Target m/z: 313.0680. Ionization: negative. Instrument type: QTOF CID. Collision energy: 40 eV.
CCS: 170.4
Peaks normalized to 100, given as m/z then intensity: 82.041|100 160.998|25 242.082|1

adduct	[M-H]-
formula	C13H13ClF2N4O
smiles	Cc1nncn1CCNC(=O)C(F)(F)c1cccc(Cl)c1
